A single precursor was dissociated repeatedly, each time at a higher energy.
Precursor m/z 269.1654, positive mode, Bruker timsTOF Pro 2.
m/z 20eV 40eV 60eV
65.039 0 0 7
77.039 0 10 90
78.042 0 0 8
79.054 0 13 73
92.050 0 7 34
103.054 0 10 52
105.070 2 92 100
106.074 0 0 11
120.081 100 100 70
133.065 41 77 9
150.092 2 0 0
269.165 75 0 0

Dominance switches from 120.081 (C8H10N+) to 105.070 (C8H9+) across the collision energy range.
Q: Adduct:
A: [M+H]+
Q: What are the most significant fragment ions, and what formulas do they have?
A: 133.065 C9H9O+, 120.081 C8H10N+, 105.070 C8H9+, 103.054 C8H7+, 92.050 C6H6N+, 77.039 C6H5+
Q: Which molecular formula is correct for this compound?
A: C17H20N2O
Q: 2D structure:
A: C(=O)(NCCc1cccc(C)n1)c1cc(C)cc(C)c1
